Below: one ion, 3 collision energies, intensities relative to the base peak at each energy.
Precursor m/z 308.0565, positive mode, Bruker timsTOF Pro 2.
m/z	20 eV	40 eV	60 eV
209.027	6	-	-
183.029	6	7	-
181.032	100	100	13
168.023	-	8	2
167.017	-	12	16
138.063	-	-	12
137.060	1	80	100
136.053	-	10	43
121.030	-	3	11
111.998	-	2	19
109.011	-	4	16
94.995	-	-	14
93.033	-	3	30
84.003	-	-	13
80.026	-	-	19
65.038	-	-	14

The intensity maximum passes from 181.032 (C9H9O2S+) at low energy to 137.060 (C8H9O2+) at high energy.
What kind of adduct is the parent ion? [M+H]+. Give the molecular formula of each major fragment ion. 181.032 C9H9O2S+; 137.060 C8H9O2+; 109.011 C6H5S+; 94.995 C5H3S+; 93.033 C6H5O+; 80.026 C5H4O+; 65.038 C5H5+. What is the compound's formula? C12H12F3NO3S. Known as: 2-(2,3-dihydro-1,4-benzodioxin-6-ylsulfanyl)-N-(2,2,2-trifluoroethyl)acetamide. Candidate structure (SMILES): O=C(CSc1ccc2c(c1)OCCO2)NCC(F)(F)F.
